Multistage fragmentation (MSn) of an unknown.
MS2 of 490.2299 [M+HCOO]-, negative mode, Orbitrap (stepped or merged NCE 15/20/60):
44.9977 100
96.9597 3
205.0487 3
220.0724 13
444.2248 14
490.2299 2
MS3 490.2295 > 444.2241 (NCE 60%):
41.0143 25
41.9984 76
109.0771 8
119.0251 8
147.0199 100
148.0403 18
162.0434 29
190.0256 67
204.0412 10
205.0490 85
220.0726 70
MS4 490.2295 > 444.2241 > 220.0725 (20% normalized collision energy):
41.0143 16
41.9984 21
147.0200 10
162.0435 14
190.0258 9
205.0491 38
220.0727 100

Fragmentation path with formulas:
C23H32N5O7- -(CH2O2)-> C22H30N5O5- -(C12H20N2O2)-> C10H10N3O3-
Formula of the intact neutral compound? C22H31N5O5
What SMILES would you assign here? COc1ccc(-c2noc(N3CCC(C(=O)NCCN4CCOCC4)CC3)n2)cc1OC
What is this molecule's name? 1-[3-(3,4-DIMETHOXYPHENYL)-1,2,4-OXADIAZOL-5-YL]-N-[2-(MORPHOLIN-4-YL)ETHYL]PIPERIDINE-4-CARBOXAMIDE
